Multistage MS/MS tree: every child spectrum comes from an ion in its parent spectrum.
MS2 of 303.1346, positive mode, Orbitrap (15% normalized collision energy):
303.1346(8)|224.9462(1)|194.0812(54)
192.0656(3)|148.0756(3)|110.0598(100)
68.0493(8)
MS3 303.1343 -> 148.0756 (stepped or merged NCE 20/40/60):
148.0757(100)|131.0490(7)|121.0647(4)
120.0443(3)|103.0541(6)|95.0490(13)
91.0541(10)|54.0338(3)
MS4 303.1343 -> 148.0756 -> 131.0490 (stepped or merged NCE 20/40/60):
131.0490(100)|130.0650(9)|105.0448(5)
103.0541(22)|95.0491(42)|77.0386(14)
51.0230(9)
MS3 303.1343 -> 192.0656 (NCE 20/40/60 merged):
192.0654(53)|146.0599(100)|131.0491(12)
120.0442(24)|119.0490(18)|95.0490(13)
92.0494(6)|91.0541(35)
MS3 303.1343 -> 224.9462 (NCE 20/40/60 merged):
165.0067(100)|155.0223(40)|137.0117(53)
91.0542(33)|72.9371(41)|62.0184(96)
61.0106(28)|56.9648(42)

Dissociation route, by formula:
C16H19N2O4+ -(C7H9NO3)-> C9H10NO+ -(H3N)-> C9H7O+
C16H19N2O4+ -(C6H9NO)-> C10H10NO3+
- Ion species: [M+H]+
- Identify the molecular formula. C16H18N2O4
- Identify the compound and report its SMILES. Cc1noc(C)c1CN1CCOc2ccccc2C1C(=O)O
